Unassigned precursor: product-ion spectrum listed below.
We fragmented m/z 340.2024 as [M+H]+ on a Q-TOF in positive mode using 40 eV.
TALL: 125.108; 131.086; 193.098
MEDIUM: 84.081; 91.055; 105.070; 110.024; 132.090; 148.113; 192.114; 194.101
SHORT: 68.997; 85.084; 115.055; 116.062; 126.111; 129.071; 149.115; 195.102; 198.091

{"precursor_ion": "C20H26N3O2+", "formula": "C20H25N3O2", "groups": "amide; benzene ring; pyrimidine", "smiles": "Cc1ccccc1C1CC1NC(=O)c1c(C)nc(C(C)(C)C)[nH]c1=O"}
